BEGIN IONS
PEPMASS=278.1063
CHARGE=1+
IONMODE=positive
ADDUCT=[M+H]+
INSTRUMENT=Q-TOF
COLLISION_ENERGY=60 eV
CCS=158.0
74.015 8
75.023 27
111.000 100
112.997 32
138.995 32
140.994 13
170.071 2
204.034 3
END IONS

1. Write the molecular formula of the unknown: C14H16ClN3O
2. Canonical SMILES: CC(C)Cn1ccnc1NC(=O)c1ccccc1Cl
3. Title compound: 2-chloro-N-[1-(2-methylpropyl)-1H-imidazol-2-yl]benzamide
